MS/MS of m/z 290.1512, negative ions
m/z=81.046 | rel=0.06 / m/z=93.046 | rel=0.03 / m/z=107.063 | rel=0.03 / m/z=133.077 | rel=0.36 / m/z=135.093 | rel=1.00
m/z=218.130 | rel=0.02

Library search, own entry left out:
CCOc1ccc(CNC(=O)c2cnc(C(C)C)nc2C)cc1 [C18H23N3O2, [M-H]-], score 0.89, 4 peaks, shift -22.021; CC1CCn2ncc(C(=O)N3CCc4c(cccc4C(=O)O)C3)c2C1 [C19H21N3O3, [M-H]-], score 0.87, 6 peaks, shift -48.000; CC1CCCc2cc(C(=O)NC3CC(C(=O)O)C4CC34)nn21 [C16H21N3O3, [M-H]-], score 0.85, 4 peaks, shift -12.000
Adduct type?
[M-H]-
Formulas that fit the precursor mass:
C15H21N3O3 (+0.6 ppm), C12H22FN3O4 (-3.3 ppm), C10H21F4N3O2 (+5.1 ppm), C14H26ClNO3 (-5.6 ppm), C11H17N9O (+9.9 ppm); 15 CHNOPSFCl formulas within 10 ppm
Molecular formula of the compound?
C15H21N3O3
Looking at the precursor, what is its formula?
C15H20N3O3-
Putative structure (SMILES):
CC1CCn2ncc(C(=O)NC(CC3CC3)C(=O)O)c2C1
MS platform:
Bruker timsTOF Pro 2
Energy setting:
40 eV
Collision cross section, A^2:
176.4
